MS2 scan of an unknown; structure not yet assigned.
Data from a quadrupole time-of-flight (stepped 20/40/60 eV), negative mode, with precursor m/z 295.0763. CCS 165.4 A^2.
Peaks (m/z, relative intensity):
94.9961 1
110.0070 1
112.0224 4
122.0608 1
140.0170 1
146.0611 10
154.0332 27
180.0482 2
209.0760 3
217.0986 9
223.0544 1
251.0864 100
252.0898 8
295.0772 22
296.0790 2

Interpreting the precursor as [M-H]- gives M = 295.0763 + 1.0073, i.e. 296.0836 Da.
There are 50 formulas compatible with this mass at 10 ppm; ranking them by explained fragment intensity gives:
C12H14FN4O2P -0.9 ppm, 94%
C13H16N2O4S +1.7 ppm, 94%
C8H17ClN6O2S +4.6 ppm, 94%
C9H15F2N4O3P -4.8 ppm, 94%
Equal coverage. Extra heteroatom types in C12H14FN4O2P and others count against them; C13H16N2O4S stands (+1.7 ppm, RDBE 7).
Going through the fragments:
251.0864 C12H15N2O2S-, loss of carbon dioxide (CO2)
154.0332 C7H8NOS-, loss of C6H7NO3
112.0224 C5H6NS-, loss of C8H9NO4
Annotation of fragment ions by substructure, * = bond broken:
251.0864 *C1CCCN1C(=O)c1ccc(CNC(C)=O)s1
154.0332 *c1ccc(CNC(C)=O)s1
112.0224 *NCc1ccc(*)s1
Answer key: (2R)-1-[5-(acetamidomethyl)thiophene-2-carbonyl]pyrrolidine-2-carboxylic acid (C13H16N2O4S); SMILES CC(=O)NCc1ccc(C(=O)N2CCCC2C(=O)O)s1
